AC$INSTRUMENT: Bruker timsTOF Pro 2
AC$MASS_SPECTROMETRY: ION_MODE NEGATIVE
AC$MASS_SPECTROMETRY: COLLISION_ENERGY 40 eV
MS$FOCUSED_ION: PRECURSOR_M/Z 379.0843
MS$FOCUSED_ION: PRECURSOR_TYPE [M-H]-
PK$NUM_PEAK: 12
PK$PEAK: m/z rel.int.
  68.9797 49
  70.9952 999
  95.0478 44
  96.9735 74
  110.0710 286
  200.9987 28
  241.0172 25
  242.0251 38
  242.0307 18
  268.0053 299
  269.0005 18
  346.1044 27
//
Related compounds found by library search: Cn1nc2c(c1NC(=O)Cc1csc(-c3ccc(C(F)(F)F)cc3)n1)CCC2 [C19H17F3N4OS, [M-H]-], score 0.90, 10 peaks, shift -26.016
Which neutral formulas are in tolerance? C17H15F3N4OS (-0.8 ppm), C12H21F4N2O3PS (-8.1 ppm), C13H21Cl2F3N2O3 (+9.1 ppm); 166 CHNOPSFCl formulas within 10 ppm
Molecular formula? C17H15F3N4OS
Give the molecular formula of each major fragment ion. 268.0053 C12H5F3NOS-, 242.0251 C11H7F3NS-, 110.0710 C5H8N3-, 68.9797 C3HS-
Groups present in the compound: amide; benzene ring; pyrazole; thiazole; trifluoromethyl
Molecular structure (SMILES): c1cc(-c2nc(CC(=O)Nc3cc(C)nn3C)cs2)ccc1C(F)(F)F
